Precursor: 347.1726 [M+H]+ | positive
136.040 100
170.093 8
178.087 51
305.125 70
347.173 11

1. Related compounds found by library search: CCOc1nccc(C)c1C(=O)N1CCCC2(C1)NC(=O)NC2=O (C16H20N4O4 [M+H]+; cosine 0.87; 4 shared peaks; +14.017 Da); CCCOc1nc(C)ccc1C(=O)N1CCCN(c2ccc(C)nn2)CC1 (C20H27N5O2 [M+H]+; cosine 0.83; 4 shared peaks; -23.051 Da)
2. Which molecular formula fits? C17H22N4O4
3. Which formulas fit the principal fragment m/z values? 305.125 C14H17N4O4+, 178.087 C10H12NO2+, 170.093 C7H12N3O2+, 136.040 C7H6NO2+
4. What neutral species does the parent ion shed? C3H6 (propene) to 305.125
5. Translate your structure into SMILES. CCCOc1nc(C)ccc1C(=O)N1CCCC2(C1)NC(=O)NC2=O
6. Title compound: 7-(6-methyl-2-propoxypyridine-3-carbonyl)-1,3,7-triazaspiro[4.5]decane-2,4-dione
7. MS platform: Bruker timsTOF Pro 2
8. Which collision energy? 20 eV
9. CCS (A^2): 183.4
